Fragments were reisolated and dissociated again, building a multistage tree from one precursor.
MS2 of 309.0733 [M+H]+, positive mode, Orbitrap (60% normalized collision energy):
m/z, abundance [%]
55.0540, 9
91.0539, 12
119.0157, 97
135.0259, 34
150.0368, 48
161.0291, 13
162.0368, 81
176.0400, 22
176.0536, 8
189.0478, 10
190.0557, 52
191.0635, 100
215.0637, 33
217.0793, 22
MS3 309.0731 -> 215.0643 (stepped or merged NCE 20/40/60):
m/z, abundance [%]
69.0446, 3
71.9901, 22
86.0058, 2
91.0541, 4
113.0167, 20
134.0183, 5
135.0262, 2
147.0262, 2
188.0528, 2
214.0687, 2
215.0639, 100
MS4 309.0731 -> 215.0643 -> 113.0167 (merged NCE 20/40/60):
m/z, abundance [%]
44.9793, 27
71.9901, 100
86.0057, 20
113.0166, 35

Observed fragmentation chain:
C14H17N2O2S2+ -(C2H6O2S)-> C12H11N2S+ -(C8H6)-> C4H5N2S+
Formula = C14H16N2O2S2
Class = Amines
Smiles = O=S1(=O)CCC(N(C)c2nc(-c3ccccc3)cs2)C1
Name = 3-[methyl(4-phenyl(1,3-thiazol-2-yl))amino]thiolane-1,1-dione
